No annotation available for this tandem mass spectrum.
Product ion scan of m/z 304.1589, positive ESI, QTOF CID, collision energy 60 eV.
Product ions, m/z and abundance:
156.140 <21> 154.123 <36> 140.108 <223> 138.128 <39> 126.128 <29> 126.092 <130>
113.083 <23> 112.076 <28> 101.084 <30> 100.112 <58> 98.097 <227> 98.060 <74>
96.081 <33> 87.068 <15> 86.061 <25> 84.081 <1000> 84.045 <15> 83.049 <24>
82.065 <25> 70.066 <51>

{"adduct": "[M+H]+", "formula": "C14H25NO4S", "smiles": "CC1OCCC1S(=O)(=O)C(C)C(=O)N1CCCCCC1"}
